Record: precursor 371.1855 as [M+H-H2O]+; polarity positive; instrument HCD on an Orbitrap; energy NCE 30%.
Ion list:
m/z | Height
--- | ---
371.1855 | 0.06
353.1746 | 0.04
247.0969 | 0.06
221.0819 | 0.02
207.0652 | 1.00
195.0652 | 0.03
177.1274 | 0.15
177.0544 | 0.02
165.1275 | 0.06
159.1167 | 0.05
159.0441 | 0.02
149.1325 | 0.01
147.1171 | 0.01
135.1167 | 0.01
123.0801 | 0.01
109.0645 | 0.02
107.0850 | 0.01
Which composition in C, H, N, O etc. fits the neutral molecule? C22H28O6. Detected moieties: carboxylic acid, lactone, phenol, methoxy, benzene ring. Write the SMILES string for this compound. C(CC(C)=CCCC(C)=CCc1c(O)c2c(c(C)c1OC)COC2=O)C(=O)O. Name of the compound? Mycophenolic acid IV.
